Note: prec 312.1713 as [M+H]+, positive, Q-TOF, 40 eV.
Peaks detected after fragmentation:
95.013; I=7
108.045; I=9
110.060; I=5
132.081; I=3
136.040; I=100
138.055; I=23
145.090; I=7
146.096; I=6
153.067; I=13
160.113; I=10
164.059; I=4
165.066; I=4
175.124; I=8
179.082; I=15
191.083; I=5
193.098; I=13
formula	C18H21N3O2
smiles	C(=O)(c1ccc(=O)n(C)c1)N1Cc2ccccc2N(C)CC1C
